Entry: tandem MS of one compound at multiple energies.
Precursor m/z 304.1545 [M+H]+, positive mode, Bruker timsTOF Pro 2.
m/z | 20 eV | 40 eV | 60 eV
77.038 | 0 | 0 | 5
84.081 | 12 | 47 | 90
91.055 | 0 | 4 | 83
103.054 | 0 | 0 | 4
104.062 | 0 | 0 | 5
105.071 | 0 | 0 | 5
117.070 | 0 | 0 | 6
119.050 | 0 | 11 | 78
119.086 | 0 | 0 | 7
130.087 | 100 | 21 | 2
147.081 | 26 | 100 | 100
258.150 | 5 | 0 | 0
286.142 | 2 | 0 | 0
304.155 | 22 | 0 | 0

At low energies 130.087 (C6H12NO2+) dominates the spectrum; 147.081 (C10H11O+) does so at high energies.
Q: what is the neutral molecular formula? C17H21NO4. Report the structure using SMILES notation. O=C(O)C1CCCCN1C(=O)Cc1ccc2c(c1)CCCO2.
